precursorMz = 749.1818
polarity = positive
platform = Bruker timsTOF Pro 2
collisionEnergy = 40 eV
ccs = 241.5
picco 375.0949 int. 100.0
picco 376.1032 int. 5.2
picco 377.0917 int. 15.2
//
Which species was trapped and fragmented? [2M+H]+
Q: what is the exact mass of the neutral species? 374.0871
Identify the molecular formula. C17H18N4O2S2
